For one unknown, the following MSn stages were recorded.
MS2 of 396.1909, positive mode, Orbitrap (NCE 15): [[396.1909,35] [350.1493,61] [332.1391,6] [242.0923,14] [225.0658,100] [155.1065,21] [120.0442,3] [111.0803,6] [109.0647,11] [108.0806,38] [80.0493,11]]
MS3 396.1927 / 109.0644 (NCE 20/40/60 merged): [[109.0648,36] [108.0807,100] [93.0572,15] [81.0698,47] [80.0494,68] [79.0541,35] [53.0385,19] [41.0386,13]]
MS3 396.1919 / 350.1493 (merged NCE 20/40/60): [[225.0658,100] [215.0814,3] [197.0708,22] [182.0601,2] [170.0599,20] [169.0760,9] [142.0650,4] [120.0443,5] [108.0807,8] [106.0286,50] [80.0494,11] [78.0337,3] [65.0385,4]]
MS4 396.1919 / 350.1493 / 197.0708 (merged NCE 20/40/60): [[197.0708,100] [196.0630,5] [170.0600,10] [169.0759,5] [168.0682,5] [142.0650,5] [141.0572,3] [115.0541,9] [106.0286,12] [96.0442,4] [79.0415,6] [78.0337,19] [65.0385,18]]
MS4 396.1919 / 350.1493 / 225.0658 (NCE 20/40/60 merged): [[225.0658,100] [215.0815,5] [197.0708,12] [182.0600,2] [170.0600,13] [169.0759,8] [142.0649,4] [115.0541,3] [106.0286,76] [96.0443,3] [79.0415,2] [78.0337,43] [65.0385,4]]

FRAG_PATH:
C22H26N3O4+, minus C15H17N3O3 gives C7H9O+
C22H26N3O4+, minus C2H6O gives C20H20N3O3+, minus C8H11NO2 gives C12H9N2O+
C22H26N3O4+, minus C2H6O gives C20H20N3O3+, minus C7H11NO gives C13H9N2O2+
ADDUCT	[M+H]+
FORMULA	C22H25N3O4
SMILES	CCOC1CC(NC(=O)c2cccc(NC(=O)c3cccnc3)c2)C12CCCO2
